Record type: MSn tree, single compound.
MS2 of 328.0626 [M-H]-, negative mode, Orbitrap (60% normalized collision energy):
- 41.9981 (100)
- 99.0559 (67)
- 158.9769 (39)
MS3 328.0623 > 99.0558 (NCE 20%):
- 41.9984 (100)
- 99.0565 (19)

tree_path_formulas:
C14H16Cl2N3O2- -(C10H9Cl2NO)-> C4H7N2O-
Q: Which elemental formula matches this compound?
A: C14H17Cl2N3O2
Q: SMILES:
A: C(c1ccc(Cl)cc1Cl)C(C)NC(=O)N1CCNC(=O)C1
